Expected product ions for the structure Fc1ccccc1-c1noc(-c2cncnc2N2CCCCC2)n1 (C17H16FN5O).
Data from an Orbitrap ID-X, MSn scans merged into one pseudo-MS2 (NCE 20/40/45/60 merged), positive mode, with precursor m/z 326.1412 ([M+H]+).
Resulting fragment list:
No.  mass  Abundance
1  326.1409  999
2  162.1025  143
3  163.1103  83
4  190.0974  75
5  80.0367  61
6  134.0711  61
7  122.0711  44
8  135.0789  34
9  109.0633  32
10  84.0806  31
11  120.0555  30
